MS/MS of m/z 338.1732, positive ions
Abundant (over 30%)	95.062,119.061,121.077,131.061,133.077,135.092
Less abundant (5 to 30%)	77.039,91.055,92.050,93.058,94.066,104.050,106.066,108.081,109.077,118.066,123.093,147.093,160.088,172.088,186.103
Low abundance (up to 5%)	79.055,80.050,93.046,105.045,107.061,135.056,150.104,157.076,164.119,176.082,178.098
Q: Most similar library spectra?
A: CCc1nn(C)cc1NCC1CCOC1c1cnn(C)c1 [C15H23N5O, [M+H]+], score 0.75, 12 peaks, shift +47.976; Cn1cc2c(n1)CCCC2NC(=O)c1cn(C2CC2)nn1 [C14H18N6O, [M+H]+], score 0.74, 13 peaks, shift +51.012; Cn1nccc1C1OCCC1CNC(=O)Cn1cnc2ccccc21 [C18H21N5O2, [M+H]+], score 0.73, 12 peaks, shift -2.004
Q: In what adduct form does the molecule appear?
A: [M+H]+
Q: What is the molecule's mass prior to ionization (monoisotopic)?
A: 337.1651
Q: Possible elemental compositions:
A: C16H32ClNS2 (-1.6 ppm), C17H19N7O (+2.4 ppm), C13H24F5NO3 (-5.1 ppm), C21H23NO3 (-5.5 ppm), C14H25F2N3O2S (+7.0 ppm); 37 CHNOPSFCl formulas within 10 ppm
Q: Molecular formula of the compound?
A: C17H19N7O
Q: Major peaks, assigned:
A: 135.092 C8H11N2+, 133.077 C8H9N2+, 131.061 C8H7N2+, 121.077 C7H9N2+, 119.061 C7H7N2+, 95.062 C5H7N2+, 94.066 C6H8N+, 77.039 C6H5+
Q: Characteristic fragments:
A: 77.039 = phenyl
Q: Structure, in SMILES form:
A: Cn1cc(CC2CN(C(=O)Cn3nnnc3-c3ccccc3)C2)cn1
Q: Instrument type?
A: Bruker timsTOF Pro 2
Q: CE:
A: 40 eV
Q: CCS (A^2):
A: 175.1
